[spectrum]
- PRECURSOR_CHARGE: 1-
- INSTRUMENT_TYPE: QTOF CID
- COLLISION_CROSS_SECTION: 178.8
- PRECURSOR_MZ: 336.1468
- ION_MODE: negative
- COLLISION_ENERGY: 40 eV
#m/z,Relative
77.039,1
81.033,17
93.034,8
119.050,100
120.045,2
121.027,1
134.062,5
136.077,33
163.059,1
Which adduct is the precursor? [M-H]-. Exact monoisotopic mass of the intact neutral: 337.1539. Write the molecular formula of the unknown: C18H19N5O2. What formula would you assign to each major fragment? 136.077 C8H10NO-; 119.050 C8H7O-; 93.034 C6H5O-. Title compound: 1-[1-(3-hydroxyphenyl)ethyl]-3-{1-[(pyridin-2-yl)methyl]-1H-pyrazol-4-yl}urea. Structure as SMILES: CC(NC(=O)Nc1cnn(Cc2ccccn2)c1)c1cccc(O)c1.
